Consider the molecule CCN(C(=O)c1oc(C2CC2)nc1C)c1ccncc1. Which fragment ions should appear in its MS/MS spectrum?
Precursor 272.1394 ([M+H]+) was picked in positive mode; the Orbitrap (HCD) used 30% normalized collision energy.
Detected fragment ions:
ProductMz	Abund
94.0648	8
122.0598	59
149.0708	43
177.1023	100
